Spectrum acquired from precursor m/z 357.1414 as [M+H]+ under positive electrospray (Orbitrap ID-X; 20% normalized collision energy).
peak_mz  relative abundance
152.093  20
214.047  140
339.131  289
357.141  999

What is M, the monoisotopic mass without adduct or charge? 356.1348. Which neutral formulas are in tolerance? C15H21F5N2S (-1.2 ppm), C17H19F3N2O3 (-1.8 ppm), C12H22F2N4O4S (+3.2 ppm), C14H28O6S2 (+3.9 ppm), C23H17FN2O (+4.6 ppm); 44 CHNOPSFCl formulas within 5 ppm. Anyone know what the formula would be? C17H19F3N2O3. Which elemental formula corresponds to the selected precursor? C17H20F3N2O3+. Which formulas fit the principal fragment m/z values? 339.131 C17H18F3N2O2+; 214.047 C10H7F3NO+. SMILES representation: O=C(O)CC1CCCN(C(=O)c2cc(C3CC3)nc(C(F)(F)F)c2)C1.
